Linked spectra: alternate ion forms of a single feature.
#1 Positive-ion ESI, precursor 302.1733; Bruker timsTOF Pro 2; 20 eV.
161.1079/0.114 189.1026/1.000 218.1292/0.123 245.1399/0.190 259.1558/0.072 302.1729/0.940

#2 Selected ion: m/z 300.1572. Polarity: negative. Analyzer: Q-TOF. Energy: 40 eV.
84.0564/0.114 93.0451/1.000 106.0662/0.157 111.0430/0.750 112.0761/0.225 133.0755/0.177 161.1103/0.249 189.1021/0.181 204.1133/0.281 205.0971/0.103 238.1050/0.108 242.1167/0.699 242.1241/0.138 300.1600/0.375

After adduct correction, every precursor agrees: 301.1660 from 302.1733 as [M+H]+, 301.1645 from 300.1572 as [M-H]-.
Formula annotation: C14H19N7O. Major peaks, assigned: from the [M-H]- precursor, 242.1167 C11H12N7-; 204.1133 C11H14N3O-; 161.1103 C10H13N2-; 112.0761 C6H10NO-; 93.0451 C5H5N2-. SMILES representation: CC1CN(c2ccccn2)CC1C(=O)NCc1nnnn1C.
